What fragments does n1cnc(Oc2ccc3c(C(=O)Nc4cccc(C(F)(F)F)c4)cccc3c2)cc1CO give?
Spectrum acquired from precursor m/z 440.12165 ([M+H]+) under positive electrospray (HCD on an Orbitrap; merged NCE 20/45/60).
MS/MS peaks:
mass/charge = 100.03925, 168.02572, 207.06834, 234.07946, 261.06647, 262.07430, 279.07750, 440.12127
I = 38, 20, 44, 48, 28, 100, 63, 95
